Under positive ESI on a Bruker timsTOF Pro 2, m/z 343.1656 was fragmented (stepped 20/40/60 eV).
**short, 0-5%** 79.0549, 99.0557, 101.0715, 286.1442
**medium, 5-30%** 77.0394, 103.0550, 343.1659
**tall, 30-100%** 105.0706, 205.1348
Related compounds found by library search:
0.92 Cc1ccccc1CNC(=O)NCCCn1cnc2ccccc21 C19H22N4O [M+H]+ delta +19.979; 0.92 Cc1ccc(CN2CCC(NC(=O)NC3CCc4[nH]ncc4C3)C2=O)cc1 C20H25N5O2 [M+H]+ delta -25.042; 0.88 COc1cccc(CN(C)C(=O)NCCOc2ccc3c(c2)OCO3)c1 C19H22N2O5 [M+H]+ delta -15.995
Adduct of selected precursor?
[M+H]+
Anyone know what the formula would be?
C19H22N2O4
State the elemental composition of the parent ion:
C19H23N2O4+
Formula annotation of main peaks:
205.1348 C12H17N2O+, 105.0706 C8H9+, 103.0550 C8H7+
Functional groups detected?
urea, benzene ring
Propose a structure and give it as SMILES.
N(C)(Cc1ccccc1C)C(=O)NCCOc1ccc2c(c1)OCO2
